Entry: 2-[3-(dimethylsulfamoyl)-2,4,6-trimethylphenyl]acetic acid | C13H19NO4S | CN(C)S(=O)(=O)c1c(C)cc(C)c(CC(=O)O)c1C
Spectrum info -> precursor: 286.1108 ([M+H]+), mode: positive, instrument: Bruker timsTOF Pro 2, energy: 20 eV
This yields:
131.0859 (7, C10H11+), 135.0808 (10, C9H11O+), 149.0964 (13, C10H13O+), 159.0809 (12, C11H11O+), 177.0915 (100, C11H13O2+), 241.0535 (4, C11H13O4S+), 286.1111 (6, C13H20NO4S+)
CCS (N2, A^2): 157.0
